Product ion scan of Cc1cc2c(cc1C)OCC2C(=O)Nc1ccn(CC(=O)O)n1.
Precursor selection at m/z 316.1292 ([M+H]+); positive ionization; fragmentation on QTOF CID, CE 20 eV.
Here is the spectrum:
+++, 30-100%: 147.081 [C10H11O+] 316.130 [C16H18N3O4+] | ++, 5-30%: 142.062 [C5H8N3O2+] 175.076 [C11H11O2+] 298.119 [C16H16N3O3+] | +, 0-5%: 119.086 [C9H11+] 154.061 [C6H8N3O2+]
Ion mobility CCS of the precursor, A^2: 178.0
